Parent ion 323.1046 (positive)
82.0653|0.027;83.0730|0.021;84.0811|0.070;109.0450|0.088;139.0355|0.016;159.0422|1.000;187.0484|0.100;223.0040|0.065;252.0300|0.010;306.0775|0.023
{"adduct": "[M+H]+", "neutral_mass": "322.0963", "formula": "C13H17F3N2O2S", "fragments": "223.0040 C8H6F3O2S+, 159.0422 C8H6F3+, 84.0811 C5H10N+", "smiles": "Cc1ccc(C(F)(F)F)cc1S(=O)(=O)N1CCCC1CN", "instrument": "Bruker timsTOF Pro 2", "collision_energy": "40 eV", "ccs": "172.5"}
